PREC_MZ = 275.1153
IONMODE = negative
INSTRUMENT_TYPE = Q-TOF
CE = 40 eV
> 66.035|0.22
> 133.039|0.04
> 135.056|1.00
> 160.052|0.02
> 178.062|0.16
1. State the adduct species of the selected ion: [M-H]-
2. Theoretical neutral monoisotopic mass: 276.1222
3. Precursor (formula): C13H15N4O3-
4. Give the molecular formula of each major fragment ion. 178.062 C8H8N3O2-; 135.056 C7H7N2O-; 133.039 C7H5N2O-; 66.035 C4H4N-
5. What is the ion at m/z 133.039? C7H5N2O-
6. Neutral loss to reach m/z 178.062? C5H7NO
7. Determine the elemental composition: C13H16N4O3
8. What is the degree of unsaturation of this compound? 8
9. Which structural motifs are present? amide, lactam, pyrimidine
10. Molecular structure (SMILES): CN1CC(NC(=O)c2cc(=O)[nH]c(C3CC3)n2)CC1=O
11. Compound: 2-cyclopropyl-N-[(3S)-1-methyl-5-oxopyrrolidin-3-yl]-6-oxo-1,6-dihydropyrimidine-4-carboxamide
